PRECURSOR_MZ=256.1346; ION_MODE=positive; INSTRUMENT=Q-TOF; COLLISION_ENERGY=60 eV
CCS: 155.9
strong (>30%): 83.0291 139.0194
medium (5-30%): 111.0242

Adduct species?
[M+H]+
Which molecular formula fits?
C13H18FNO3
Which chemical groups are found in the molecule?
amide, phenol, alcohol, benzene ring, aryl fluoride
Propose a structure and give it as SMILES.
Oc1cccc(F)c1C(=O)NCCC(O)C(C)C
State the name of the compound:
2-fluoro-6-hydroxy-N-(3-hydroxy-4-methylpentyl)benzamide
